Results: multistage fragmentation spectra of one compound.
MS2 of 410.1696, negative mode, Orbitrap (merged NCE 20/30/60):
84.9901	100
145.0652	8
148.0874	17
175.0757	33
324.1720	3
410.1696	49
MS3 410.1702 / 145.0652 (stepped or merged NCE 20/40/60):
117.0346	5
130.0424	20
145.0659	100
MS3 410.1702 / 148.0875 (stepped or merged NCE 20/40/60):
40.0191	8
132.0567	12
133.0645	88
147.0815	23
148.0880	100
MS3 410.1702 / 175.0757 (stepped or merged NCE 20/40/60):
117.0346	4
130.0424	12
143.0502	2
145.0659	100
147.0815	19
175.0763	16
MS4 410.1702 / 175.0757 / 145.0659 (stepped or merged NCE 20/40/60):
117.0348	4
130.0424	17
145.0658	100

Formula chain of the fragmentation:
C20H23F3N3O3-, minus C10H14F3N3O2 gives C10H9O-
C20H23F3N3O3-, minus C12H13F3O3 gives C8H10N3-
C20H23F3N3O3-, minus C9H12F3N3O gives C11H11O2-, minus CH2O gives C10H9O-
1. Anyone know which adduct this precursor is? [M-H]-
2. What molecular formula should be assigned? C20H24F3N3O3
3. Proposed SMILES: O=C(CCc1cnn(C)c1C)NC1(c2cccc(OC(F)(F)F)c2)CCOCC1
